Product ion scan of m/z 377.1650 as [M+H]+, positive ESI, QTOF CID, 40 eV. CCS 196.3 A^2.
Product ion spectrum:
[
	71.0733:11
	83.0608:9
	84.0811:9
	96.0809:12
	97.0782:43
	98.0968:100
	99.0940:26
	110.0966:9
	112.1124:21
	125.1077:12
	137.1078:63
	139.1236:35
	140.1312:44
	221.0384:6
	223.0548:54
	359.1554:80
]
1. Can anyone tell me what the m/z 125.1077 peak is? C7H13N2+
2. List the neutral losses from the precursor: H2O (water) to 359.1554
3. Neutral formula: C18H24N4O3S
4. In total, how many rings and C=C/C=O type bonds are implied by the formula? 9
5. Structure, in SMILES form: CC(C)(O)CN1CCN(S(=O)(=O)c2cnc(-c3ccccc3)nc2)CC1
